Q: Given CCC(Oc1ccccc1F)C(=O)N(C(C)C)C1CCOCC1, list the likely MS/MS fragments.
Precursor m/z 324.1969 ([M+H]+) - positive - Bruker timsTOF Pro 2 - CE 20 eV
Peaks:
strong [30-100%]: m/z 324.1977 [C18H27FNO3+]	240.1402 [C13H19FNO2+]
medium [5-30%]: m/z 282.1514 [C15H21FNO3+]	142.1235 [C8H16NO+]	153.0721 [C9H10FO+]	128.1079 [C7H14NO+]	198.0931 [C10H13FNO2+]	85.0659 [C5H9O+]
weak [0-5%]: m/z 86.0618 [C4H8NO+]	144.1393 [C8H18NO+]	170.1186 [C9H16NO2+]	130.1236 [C7H16NO+]	212.1656 [C12H22NO2+]	83.0505 [C5H7O+]	184.1703 [C11H22NO+]	213.1729 [C12H23NO2+]
Collision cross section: 174.2
